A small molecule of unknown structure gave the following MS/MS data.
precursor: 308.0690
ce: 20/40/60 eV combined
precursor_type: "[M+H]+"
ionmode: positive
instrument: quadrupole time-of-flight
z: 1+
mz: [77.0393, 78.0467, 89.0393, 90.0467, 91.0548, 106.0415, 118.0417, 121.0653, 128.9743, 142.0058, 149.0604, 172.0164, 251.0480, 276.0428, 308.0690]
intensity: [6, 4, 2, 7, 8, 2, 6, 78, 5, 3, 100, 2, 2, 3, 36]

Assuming [M+H]+, what neutral mass results? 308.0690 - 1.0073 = 307.0617 Da.
64 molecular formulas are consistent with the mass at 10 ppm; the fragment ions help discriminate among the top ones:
C15H14ClNO4 +1.9 ppm, 100%
C14H14NO5P +2.5 ppm, 100%
C13H13N3O4S -3.1 ppm, 100%
No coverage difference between C15H14ClNO4 and C14H14NO5P was observed; formula = C15H14ClNO4 (+1.9 ppm, RDBE 9).
Assign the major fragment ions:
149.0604 C9H9O2+, loss of C6H6ClNO2
128.9743 C5H2ClO2+, loss of C10H13NO2
121.0653 C8H9O+, loss of C7H6ClNO3
91.0548 C7H7+, loss of C8H8ClNO4; benzyl/tropylium
90.0467 C7H6+, loss of C8H9ClNO4
78.0467 C6H6+, loss of C9H9ClNO4
77.0393 C6H5+, loss of C9H10ClNO4; phenyl
Note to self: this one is COC(=O)c1ccc(CN(C)C(=O)c2ccc(Cl)o2)cc1, C15H14ClNO4.
